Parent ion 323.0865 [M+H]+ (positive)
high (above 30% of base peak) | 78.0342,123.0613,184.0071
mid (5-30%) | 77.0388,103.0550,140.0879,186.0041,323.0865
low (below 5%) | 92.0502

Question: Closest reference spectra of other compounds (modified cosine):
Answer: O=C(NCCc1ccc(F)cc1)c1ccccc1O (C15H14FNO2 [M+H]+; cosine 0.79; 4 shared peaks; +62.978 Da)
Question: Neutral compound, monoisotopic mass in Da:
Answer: 322.0787
Question: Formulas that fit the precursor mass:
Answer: C9H15ClN6O5 (-0.1 ppm), C9H14F4N2O6 (+1.3 ppm), C15H15FN2O3S (+1.5 ppm), C16H8F2N6 (+4.3 ppm), C9H18Cl2F2N4O2 (+5.4 ppm); 85 CHNOPSFCl formulas within 10 ppm
Question: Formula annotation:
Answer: C15H15FN2O3S
Question: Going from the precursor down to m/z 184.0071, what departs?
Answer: C8H10FN
Question: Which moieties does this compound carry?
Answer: amide, sulfone, benzene ring, pyridine, aryl fluoride
Question: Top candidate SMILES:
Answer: O=C(CS(=O)(=O)c1ccccn1)NCCc1ccc(F)cc1
Question: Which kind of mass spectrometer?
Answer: Bruker timsTOF Pro 2
Question: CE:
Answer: 20/40/60 eV combined
Question: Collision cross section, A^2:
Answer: 169.9
